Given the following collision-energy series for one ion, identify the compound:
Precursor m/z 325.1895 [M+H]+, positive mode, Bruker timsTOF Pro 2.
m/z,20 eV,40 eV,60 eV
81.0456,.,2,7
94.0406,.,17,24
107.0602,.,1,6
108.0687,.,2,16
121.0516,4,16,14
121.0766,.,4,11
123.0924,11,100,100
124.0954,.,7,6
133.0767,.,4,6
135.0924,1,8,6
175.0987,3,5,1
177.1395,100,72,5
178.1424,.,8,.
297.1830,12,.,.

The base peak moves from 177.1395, C11H17N2+, at the lowest energy to 123.0924, C7H11N2+, at the highest.
FRAGMENTS	177.1395 C11H17N2+; 123.0924 C7H11N2+; 121.0766 C7H9N2+; 108.0687 C6H8N2+
FORMULA	C16H20N8
SMILES	CC1(C)CN(c2nccn3nnnc23)C1c1nccn1CC1CC1
